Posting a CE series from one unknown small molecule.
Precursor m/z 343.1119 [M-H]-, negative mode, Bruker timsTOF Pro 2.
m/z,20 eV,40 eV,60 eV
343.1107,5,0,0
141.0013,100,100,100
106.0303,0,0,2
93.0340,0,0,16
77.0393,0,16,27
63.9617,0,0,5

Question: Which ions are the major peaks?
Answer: 141.0013 C6H5O2S-; 77.0393 C6H5-
Question: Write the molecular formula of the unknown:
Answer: C18H20N2O3S
Question: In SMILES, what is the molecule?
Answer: O=C(Nc1ccccc1CS(=O)(=O)c1ccccc1)C1CCNC1
